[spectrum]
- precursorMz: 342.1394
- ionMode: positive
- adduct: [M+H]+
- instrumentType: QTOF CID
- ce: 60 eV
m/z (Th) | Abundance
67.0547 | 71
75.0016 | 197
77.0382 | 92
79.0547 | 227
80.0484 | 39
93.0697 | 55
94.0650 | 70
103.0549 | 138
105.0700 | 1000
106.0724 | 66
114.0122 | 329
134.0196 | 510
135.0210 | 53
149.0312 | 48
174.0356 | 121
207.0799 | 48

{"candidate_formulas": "C8H19F4N5O5 (-0.3 ppm), C17H19N5OS (+3.2 ppm), C19H17F2N3O (-5.4 ppm), C16H18F3N3O2 (-8.8 ppm); 54 CHNOPSFCl formulas within 10 ppm", "formula": "C17H19N5OS", "fragments": "174.0356 C10H8NS+; 114.0122 C3H4N3S+; 105.0700 C8H9+; 103.0549 C8H7+; 79.0547 C6H7+", "smiles": "Cc1ccc(Cc2nnc(NC(=O)NC3CCCC3C#N)s2)cc1"}
